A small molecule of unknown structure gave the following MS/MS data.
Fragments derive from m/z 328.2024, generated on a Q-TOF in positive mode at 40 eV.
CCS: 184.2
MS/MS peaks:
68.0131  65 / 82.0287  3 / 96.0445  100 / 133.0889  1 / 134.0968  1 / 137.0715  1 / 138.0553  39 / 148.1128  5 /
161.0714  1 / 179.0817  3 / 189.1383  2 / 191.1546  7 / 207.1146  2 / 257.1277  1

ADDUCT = [M+H]+
PRECURSOR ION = C19H26N3O2+
FRAGMENTS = 191.1546 C12H19N2+; 148.1128 C10H14N+; 138.0553 C7H8NO2+; 96.0445 C5H6NO+; 68.0131 C3H2NO+
FORMULA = C19H25N3O2
RDBE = 9
SMILES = CCc1noc(C)c1C(=O)N1CCN(c2cccc(C)c2C)CC1
